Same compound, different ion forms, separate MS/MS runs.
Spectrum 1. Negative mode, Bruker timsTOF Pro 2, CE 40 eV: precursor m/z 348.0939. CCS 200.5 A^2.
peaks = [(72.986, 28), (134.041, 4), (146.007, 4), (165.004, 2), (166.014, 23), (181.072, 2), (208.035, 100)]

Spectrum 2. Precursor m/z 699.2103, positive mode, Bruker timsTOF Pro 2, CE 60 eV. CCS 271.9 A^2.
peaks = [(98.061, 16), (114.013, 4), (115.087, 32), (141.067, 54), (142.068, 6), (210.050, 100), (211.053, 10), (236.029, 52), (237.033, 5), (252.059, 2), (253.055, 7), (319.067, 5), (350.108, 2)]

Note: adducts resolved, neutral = 349.1012 from 348.0939 as [M-H]-; 349.1015 from 699.2103 as [2M+H]+.
FORMULA	C15H16FN5O2S
FRAGMENTS	from the [2M+H]+ precursor, 236.029 C10H7FN3OS+, 210.050 C9H9FN3S+, 115.087 C5H11N2O+, 98.061 C5H8NO+
SMILES	CN1CC(NC(=O)Nc2nnc(Cc3cccc(F)c3)s2)CC1=O
